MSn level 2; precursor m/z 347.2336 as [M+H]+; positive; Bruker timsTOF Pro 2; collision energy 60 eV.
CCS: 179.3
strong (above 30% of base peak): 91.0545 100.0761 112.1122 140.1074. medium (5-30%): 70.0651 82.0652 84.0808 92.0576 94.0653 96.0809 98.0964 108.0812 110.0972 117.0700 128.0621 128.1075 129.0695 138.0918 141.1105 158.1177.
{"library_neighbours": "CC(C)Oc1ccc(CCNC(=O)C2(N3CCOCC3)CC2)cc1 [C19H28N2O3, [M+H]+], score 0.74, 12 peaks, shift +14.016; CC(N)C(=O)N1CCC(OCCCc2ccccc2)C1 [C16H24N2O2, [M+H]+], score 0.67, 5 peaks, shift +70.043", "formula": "C20H30N2O3", "precursor_ion": "C20H31N2O3+", "fragments": "140.1074 C8H14NO+; 112.1122 C7H14N+; 110.0972 C7H12N+; 108.0812 C7H10N+; 100.0761 C5H10NO+; 96.0809 C6H10N+; 91.0545 C7H7+; 70.0651 C4H8N+", "diagnostic_ions": "100.0761 = methylene-morpholinium, 91.0545 = benzyl/tropylium", "smiles": "CC(O)(CNC(=O)CC1CC(c2ccccc2)C1)CN1CCOCC1"}
